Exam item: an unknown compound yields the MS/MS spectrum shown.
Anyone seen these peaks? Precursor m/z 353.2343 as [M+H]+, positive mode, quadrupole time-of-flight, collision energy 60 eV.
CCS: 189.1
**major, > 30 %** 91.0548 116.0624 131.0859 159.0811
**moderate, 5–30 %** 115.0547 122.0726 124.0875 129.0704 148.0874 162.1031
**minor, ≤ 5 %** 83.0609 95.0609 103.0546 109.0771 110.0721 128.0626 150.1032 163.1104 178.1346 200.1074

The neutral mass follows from [M+H]+ as 353.2343 - 1.0073 = 352.2270 Da.
Candidate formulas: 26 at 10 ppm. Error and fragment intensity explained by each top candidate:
C18H29FN4O2 -1.2 ppm, 99%
C21H28N4O +2.0 ppm, 99%
C19H33N2O2P -2.7 ppm, 89%
C18H32N4OS -7.5 ppm, 99%
Rather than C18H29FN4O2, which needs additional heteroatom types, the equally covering C21H28N4O is selected (+2.0 ppm, RDBE 10).
Taking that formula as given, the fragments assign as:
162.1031 C9H12N3+, loss of C12H17NO
159.0811 C11H11O+, loss of C10H18N4
148.0874 C8H10N3+, loss of C13H19NO
131.0859 C10H11+, loss of C11H18N4O
129.0704 C10H9+, loss of C11H20N4O
124.0875 C6H10N3+, loss of C15H19NO
116.0624 C9H8+, loss of C12H21N4O
115.0547 C9H7+, loss of C12H22N4O
91.0548 C7H7+, loss of C14H22N4O; benzyl/tropylium
Pieces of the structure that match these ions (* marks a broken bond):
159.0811 *C(=O)c1ccc(C)c2c1CCC2
131.0859 *c1ccc(C)c2c1CCC2
129.0704 *c1ccc(C)c2c1CCC2
116.0624 *c1ccc(*)c2c1CCC2
These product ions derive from Cc1cc(N2CCCC(NC(=O)c3ccc(C)c4c3CCC4)C2)n(C)n1, molecular formula C21H28N4O.
Because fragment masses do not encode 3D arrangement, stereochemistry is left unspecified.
